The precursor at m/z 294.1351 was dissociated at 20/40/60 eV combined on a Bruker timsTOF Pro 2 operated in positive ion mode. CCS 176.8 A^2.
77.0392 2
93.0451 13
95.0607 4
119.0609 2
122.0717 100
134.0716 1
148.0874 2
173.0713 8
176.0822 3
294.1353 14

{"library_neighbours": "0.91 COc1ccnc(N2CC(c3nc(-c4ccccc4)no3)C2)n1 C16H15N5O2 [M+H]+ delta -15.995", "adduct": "[M+H]+", "neutral_mass": "293.1277", "formula": "C16H15N5O", "fragments": "173.0713 C10H9N2O+; 122.0717 C6H8N3+; 95.0607 C5H7N2+; 93.0451 C5H5N2+", "smiles": "Cc1cnc(N2CC(c3nc(-c4ccccc4)no3)C2)nc1", "name": "5-methyl-2-[3-(3-phenyl-1,2,4-oxadiazol-5-yl)azetidin-1-yl]pyrimidine"}
